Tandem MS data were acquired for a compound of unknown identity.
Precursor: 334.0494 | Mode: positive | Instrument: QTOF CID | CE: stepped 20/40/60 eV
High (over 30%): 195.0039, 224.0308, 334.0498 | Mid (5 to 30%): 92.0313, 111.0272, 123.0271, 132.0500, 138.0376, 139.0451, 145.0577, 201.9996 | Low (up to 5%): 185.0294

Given [M+H]+, one obtains M = 334.0494 - 1.0073 = 333.0421 Da.
Accurate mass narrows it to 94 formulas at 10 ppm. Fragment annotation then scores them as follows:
C9H14F2NO8P -1.2 ppm, 100%
C12H13F2N3O2S2 +1.2 ppm, 100%
C8H9F5N5O2P +2.2 ppm, 100%
C11H9F2N3O7 +3.8 ppm, 100%
Fragment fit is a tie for C12H13F2N3O2S2 and C11H9F2N3O7. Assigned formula C12H13F2N3O2S2 (+1.2 ppm, RDBE 7).
Fragment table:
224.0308 C9H10N3S2+, loss of C3H4F2O2
201.9996 C7H8NO2S2+, loss of C5H6F2N2
195.0039 C5H5F2N2O2S+, loss of C7H9NS
139.0451 C7H9NS+, loss of C5H5F2N2O2S
138.0376 C7H8NS+, loss of C5H6F2N2O2S
Candidate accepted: c1c(S(=O)(=O)N2CCc3sccc3C2)cnn1CC(F)F, C12H13F2N3O2S2.
